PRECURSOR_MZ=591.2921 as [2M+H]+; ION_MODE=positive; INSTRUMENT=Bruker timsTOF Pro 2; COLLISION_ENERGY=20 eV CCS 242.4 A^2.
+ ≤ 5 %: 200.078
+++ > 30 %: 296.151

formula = C16H17N5O
fragments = 296.151 C16H18N5O+
